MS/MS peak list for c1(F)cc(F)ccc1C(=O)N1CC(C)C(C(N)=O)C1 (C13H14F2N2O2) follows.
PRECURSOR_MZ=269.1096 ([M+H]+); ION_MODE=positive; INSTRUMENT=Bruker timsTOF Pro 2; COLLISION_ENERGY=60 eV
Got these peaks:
113.0206 = 1000 (C6H3F2+)
141.0176 = 640
